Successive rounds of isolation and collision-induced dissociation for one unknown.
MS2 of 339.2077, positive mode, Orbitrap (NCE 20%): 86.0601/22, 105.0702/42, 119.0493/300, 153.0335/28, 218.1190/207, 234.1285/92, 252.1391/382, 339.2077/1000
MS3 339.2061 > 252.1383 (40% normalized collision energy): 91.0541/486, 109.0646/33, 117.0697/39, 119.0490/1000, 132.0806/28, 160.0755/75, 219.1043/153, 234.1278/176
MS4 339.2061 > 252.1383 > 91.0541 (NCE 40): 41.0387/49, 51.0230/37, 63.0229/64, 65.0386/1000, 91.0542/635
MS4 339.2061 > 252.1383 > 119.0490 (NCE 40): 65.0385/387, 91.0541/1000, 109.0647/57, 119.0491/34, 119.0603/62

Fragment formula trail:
C21H27N2O2+ -(C4H9NO)-> C17H18NO+ -(C10H11NO)-> C7H7+
C21H27N2O2+ -(C4H9NO)-> C17H18NO+ -(C9H11N)-> C8H7O+
ADDUCT	[M+H]+
FORMULA	C21H26N2O2
SMILES	c1(CN2CCOCC2)ccc(C(=O)Nc2ccccc2C(C)C)cc1
NAME	N-(2-isopropylphenyl)-4-(4-morpholinylmethyl)benzamide
